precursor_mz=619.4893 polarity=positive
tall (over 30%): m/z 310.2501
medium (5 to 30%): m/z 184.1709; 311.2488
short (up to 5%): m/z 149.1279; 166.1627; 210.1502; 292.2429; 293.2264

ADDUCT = [2M+H]+
FORMULA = C17H31N3O2
FRAGMENTS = 310.2501 C17H32N3O2+, 210.1502 C12H20NO2+, 184.1709 C11H22NO+
SMILES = CC1CCC(O)C(C2CCCN2C(=O)NCC2(N)CCC2)C1
INSTRUMENT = Bruker timsTOF Pro 2
COLLISION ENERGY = 40 eV
CCS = 258.6
